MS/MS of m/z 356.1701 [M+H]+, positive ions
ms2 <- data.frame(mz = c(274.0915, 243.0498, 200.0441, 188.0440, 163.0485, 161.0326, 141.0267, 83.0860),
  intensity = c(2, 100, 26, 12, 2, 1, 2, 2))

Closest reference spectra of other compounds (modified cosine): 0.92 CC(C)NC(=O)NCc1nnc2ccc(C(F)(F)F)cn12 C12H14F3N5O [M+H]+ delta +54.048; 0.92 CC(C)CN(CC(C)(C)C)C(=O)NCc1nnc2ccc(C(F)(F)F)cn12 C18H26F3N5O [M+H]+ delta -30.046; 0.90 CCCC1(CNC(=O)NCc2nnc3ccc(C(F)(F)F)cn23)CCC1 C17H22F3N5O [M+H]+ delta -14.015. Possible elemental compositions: C15H27F2NO4S (-0.2 ppm), C16H20F3N5O (+2.3 ppm), C11H23F2N7O2S (+7.4 ppm), C16H26ClN5S (+8.7 ppm), C17H26ClN3O3 (-9.7 ppm); 47 CHNOPSFCl formulas within 10 ppm. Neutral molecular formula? C16H20F3N5O. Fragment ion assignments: 243.0498 C9H6F3N4O+, 200.0441 C8H5F3N3+, 188.0440 C7H5F3N3+. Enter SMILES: C(=O)(NCc1nnc2ccc(C(F)(F)F)cn12)N(C)C(C)C1(C)CC1. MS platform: Bruker timsTOF Pro 2. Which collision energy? 40 eV. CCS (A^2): 182.2.
